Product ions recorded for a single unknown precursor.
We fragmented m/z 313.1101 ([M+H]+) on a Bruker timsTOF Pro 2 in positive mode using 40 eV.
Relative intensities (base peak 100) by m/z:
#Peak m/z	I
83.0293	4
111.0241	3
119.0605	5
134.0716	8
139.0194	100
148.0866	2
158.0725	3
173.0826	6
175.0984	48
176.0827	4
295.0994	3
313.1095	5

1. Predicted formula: C16H13FN4O2
2. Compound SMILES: Cn1cnc(-c2ccc(NC(=O)c3ccc(O)cc3F)cc2)n1
